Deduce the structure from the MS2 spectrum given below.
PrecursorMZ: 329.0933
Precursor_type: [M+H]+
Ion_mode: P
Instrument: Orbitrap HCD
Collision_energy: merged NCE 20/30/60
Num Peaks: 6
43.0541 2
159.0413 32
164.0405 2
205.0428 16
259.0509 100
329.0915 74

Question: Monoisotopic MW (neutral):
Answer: 328.0857
Question: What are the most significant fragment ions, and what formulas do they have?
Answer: 259.0509 C11H10F3N2S+; 159.0413 C8H6F3+
Question: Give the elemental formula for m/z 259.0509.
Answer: C11H10F3N2S+
Question: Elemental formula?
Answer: C15H15F3N2OS
Question: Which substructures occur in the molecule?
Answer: amide, benzene ring, thiazole, trifluoromethyl
Question: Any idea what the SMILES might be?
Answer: CC(C)C(=O)Nc1ncc(Cc2cccc(C(F)(F)F)c2)s1
